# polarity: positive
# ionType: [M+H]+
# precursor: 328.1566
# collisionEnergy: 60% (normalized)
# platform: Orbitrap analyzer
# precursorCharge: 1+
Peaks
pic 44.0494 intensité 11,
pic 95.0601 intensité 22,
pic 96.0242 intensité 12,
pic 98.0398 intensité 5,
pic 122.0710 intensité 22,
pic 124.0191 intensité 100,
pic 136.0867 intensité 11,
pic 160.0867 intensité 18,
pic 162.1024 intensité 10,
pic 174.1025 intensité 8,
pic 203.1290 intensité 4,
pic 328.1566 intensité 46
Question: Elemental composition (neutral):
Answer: C17H18FN5O
Question: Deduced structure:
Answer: Cc1cc(N2CC3CN(C(=O)c4ccncc4F)CC3C2)ncn1
